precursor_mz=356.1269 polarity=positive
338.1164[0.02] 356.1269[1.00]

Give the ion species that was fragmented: [M+H]+. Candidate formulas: C13H23F2N3O2S2 (-1.0 ppm), C18H18ClN5O (-1.0 ppm), C14H27FNO2PS2 (-2.4 ppm); 38 CHNOPSFCl formulas within 5 ppm. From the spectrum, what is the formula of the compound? C18H18ClN5O. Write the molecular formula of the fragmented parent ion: C18H19ClN5O+. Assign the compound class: Benzene and substituted derivatives / Aniline and substituted anilines. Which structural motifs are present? alcohol; aniline nitrogen; benzene ring; pyridine; pyrimidine; aryl chloride. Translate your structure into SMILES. OCCCNc1cc(-c2ccnc(Nc3cccc(Cl)c3)n2)ccn1. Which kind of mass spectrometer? Orbitrap ID-X. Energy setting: 20% (normalized).
